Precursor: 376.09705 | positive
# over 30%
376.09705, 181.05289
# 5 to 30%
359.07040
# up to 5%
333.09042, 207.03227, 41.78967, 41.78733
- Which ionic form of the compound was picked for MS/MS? [M+H]+
- Empirical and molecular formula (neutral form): C17H15ClFN5O2
- Assign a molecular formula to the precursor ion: C17H16ClFN5O2+
- Assign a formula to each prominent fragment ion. 359.07040 C17H13ClFN4O2+; 207.03227 C10H8ClN2O+; 181.05289 C9H10ClN2+
- Neutral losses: H3N (ammonia) to 359.07040
- Deduced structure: CCc1nc2ccc(Cl)cn2c1C(=O)Nc1ccc(F)c(NC(N)=O)c1
- Instrument: Orbitrap ID-X
- Which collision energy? NCE 20
